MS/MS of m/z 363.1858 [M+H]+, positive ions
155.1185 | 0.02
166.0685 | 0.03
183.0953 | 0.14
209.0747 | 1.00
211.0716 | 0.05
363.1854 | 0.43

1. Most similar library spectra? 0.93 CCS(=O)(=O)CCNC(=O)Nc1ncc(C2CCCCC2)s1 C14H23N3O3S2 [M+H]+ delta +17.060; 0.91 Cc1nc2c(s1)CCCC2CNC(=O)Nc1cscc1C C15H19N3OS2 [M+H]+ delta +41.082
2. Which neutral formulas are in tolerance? C18H26N4O2S (+2.4 ppm), C13H27ClN8S (+4.8 ppm), C22H28ClFO (-7.6 ppm), C15H22N8O3 (-8.2 ppm); 59 CHNOPSFCl formulas within 10 ppm
3. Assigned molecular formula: C18H26N4O2S
4. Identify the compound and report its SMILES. O=C1CCC(NC(=O)NCCc2nc3c(s2)CCCC3)C2(CCC2)N1
5. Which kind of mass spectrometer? Bruker timsTOF Pro 2
6. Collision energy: 20 eV
7. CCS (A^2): 187.7
